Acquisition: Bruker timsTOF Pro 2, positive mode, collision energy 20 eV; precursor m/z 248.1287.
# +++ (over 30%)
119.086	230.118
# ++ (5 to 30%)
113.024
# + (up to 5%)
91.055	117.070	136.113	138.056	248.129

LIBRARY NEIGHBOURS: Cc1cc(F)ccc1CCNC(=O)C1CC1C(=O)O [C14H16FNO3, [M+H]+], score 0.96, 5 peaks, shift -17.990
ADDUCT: [M+H]+
FORMULA: C14H17NO3
NEUTRAL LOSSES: H2O (water) to 230.118
SMILES: Cc1ccc(CCNC(=O)C2CC2C(=O)O)cc1
